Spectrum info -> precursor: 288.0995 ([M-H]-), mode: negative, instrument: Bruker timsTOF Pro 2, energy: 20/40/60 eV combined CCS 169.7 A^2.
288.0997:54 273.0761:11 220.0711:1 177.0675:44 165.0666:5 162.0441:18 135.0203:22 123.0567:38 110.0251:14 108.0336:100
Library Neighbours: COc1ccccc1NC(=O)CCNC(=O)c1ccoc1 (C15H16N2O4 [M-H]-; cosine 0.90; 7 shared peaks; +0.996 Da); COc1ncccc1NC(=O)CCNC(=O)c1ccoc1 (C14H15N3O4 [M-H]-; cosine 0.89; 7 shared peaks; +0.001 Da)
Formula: C14H15N3O4
Fragments: 177.0675 C9H9N2O2-; 123.0567 C6H7N2O-; 108.0336 C5H4N2O-
Groups: amide, methoxy, pyridine, furan
Smiles: COc1ccc(NC(=O)CCNC(=O)c2ccoc2)cn1
